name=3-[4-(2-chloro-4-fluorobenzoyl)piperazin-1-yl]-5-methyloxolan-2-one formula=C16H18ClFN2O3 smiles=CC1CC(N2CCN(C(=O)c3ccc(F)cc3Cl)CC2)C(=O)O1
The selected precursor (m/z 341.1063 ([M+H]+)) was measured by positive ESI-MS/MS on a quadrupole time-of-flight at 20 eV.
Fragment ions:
156.986	706
167.118	39
183.113	52
200.028	44
255.070	132
298.064	59
299.060	497
341.107	999
